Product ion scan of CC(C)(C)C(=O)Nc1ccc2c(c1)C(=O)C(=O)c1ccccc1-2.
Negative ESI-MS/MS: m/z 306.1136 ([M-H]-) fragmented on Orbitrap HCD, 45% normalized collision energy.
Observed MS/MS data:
41.998=7 CNO-
222.055=2 C14H8NO2-
249.042=100 C15H7NO3-
306.113=3 C19H16NO3-
